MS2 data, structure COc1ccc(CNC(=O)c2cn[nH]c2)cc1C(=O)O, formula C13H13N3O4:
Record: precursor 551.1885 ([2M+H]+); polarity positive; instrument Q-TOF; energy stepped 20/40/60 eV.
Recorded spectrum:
# dominant
165.055, 258.088, 276.098
# intermediate
95.024, 133.029, 135.043, 153.055
# minor
124.050, 164.073
Ion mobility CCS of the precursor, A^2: 231.6
